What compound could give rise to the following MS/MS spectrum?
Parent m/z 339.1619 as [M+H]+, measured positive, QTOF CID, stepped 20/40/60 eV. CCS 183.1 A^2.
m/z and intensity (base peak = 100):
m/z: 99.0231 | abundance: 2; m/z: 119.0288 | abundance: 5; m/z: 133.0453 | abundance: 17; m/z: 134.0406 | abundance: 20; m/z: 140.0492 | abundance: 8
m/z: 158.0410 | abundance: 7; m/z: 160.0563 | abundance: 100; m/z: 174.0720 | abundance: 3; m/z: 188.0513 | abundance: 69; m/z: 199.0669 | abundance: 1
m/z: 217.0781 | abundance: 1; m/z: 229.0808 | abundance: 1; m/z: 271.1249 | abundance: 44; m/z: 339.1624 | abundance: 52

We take [M+H]+, so the intact neutral weighs 339.1619 - 1.0073 = 338.1546 Da.
Mass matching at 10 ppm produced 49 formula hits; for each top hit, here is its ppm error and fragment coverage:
C19H19FN4O +1.0 ppm, 95%
C9H17F3N10O +2.2 ppm, 81%
C16H20F2N4O2 -2.4 ppm, 79%
C17H24FN2O2P -3.9 ppm, 79%
We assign C19H19FN4O, which fits the MS/MS peaks best (+1.0 ppm; RDBE = 12).
Fragments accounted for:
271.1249 C16H16FN2O+, loss of C3H4N2
188.0513 C11H7FNO+, loss of C8H13N3
160.0563 C10H7FN+, loss of C9H13N3O
158.0410 C10H5FN+, loss of C9H15N3O
140.0492 C10H6N+, loss of C9H14FN3O
Substructures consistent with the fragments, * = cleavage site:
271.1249 *C1CCCN(C(=O)c2cc(C)nc3cc(F)ccc23)C1
188.0513 *C(=O)c1cc(C)nc2cc(F)ccc12
160.0563 *c1cc(C)nc2cc(F)ccc12
158.0410 *c1cc(C)nc2cc(F)ccc12
Formula C19H19FN4O - structure C1(n2ccnc2)CCCN(C(=O)c2cc(C)nc3cc(F)ccc23)C1.
